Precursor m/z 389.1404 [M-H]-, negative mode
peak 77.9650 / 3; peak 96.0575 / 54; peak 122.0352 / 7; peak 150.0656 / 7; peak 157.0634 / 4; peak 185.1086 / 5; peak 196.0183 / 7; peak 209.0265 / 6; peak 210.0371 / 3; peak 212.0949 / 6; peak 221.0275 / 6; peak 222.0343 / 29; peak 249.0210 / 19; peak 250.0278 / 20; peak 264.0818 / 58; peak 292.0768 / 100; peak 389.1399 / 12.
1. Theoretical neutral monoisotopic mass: 390.1474
2. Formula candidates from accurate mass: C14H31O8PS (-0.1 ppm), C17H22N6O3S (+0.7 ppm), C17H22F4N4S (-6.3 ppm), C15H29F2O5PS (+9.1 ppm), C20H23F5S (+9.3 ppm); 134 CHNOPSFCl formulas within 10 ppm
3. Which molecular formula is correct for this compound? C17H22N6O3S
4. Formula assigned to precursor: C17H21N6O3S-
5. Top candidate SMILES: CCCn1c(CCC(=O)Nc2cc(C)n[nH]2)nc2cc(S(N)(=O)=O)ccc21
6. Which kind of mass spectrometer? Bruker timsTOF Pro 2
7. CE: 40 eV
8. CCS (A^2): 196.6
